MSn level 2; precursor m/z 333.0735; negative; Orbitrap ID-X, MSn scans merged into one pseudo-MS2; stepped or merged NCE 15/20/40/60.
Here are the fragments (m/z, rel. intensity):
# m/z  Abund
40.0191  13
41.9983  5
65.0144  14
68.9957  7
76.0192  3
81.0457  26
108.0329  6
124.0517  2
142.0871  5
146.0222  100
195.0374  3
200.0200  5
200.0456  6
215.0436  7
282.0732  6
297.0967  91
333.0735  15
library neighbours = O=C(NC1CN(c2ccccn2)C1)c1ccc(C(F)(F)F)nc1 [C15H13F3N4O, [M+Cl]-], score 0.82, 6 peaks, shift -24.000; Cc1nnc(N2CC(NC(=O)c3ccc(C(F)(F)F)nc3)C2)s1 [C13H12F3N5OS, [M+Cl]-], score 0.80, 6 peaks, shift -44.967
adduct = [M+Cl]-
candidate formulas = C13H13F3N4O (-0.2 ppm), C13H21F3S2 (+1.4 ppm), C8H19FN6OS2 (-1.6 ppm); 20 CHNOPSFCl formulas within 5 ppm
formula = C13H13F3N4O
fragments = 297.0967 C13H12F3N4O-; 282.0732 C12H9F3N4O-; 215.0436 C9H6F3N2O-; 146.0222 C6H3F3N-; 81.0457 C4H5N2-; 68.9957 CF3-; 65.0144 C3HN2-; 40.0191 C2H2N-
diagnostic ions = 41.9983 = cyanate
smiles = Cc1cc(C(=O)NC(C)c2ccc(C(F)(F)F)nc2)n[nH]1
